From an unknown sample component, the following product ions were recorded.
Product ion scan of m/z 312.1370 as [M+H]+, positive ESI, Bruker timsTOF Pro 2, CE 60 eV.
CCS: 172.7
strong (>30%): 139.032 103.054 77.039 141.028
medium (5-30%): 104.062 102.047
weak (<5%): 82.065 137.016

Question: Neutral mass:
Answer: 311.1288
Question: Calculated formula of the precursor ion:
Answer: C16H23ClNO3+
Question: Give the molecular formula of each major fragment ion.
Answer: 139.032 C8H8Cl+, 104.062 C8H8+, 103.054 C8H7+, 102.047 C8H6+, 77.039 C6H5+
Question: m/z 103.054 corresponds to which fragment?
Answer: C8H7+
Question: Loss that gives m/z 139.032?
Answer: C8H15NO3
Question: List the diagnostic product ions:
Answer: 77.039 = phenyl
Question: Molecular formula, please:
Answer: C16H22ClNO3
Question: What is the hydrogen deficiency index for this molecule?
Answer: 6
Question: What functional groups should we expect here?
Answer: ester, alcohol, methoxy, tertiary amine, benzene ring, piperidine, aryl chloride
Question: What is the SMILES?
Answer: c1c(CN2CCC(C(O)C(=O)OC)CC2)ccc(Cl)c1C
Question: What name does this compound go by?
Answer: methyl 2-{1-[(4-chloro-3-methylphenyl)methyl]piperidin-4-yl}-2-hydroxyacetate
